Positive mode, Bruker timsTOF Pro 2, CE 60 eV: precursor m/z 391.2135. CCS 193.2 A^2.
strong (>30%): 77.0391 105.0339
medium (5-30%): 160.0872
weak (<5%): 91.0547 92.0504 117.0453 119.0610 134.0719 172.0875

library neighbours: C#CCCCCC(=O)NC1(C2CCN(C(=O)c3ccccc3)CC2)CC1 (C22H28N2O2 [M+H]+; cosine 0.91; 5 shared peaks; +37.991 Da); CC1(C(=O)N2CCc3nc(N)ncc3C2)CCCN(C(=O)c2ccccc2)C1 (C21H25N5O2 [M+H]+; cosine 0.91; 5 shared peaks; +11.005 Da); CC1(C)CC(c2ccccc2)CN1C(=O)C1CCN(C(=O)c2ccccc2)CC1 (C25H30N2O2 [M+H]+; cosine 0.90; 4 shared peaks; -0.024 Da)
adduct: [M+H]+
formula: C23H26N4O2
smiles: Cc1ccc(C#N)c(NC2CCOC2C2CCN(C(=O)c3ccccc3)CC2)n1
